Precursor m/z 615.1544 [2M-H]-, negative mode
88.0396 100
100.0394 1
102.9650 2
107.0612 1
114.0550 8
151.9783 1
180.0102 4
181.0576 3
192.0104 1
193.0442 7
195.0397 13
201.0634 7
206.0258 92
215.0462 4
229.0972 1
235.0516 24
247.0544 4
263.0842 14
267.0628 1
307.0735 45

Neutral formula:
C12H15F3N2O2S
Assign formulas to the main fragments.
307.0735 C12H14F3N2O2S-; 206.0258 C8H7F3NS-; 88.0396 C3H6NO2-
Assigned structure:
O=C(O)CCN1CCCC(c2nc(C(F)(F)F)cs2)C1
Instrument:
Bruker timsTOF Pro 2
Energy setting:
60 eV
CCS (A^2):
228.0
